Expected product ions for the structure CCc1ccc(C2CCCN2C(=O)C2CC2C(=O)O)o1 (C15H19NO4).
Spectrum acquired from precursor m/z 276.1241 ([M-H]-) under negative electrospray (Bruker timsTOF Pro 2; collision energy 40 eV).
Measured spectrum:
MZ & intensity & assignment \\
79.0543 & 42 & C6H7- \\
83.0502 & 299 & C5H7O- \\
84.0451 & 184 & C4H6NO- \\
90.0341 & 37 & C6H4N- \\
93.0349 & 75 & C6H5O- \\
94.0300 & 42 & C5H4NO- \\
95.0498 & 226 & C6H7O- \\
106.0413 & 76 & C7H6O- \\
106.0654 & 57 & C7H8N- \\
108.0443 & 64 & C6H6NO- \\
108.0816 & 457 & C7H10N- \\
110.0610 & 999 & C6H8NO- \\
117.0707 & 35 & C9H9- \\
120.0579 & 256 & C8H8O- \\
132.0462 & 47 & C8H6NO- \\
135.0819 & 171 & C9H11O- \\
136.0781 & 45 & C8H10NO- \\
156.0814 & 37 & C11H10N- \\
164.1078 & 779 & C10H14NO- \\
176.1095 & 42 & C11H14NO- \\
CCS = 172.6
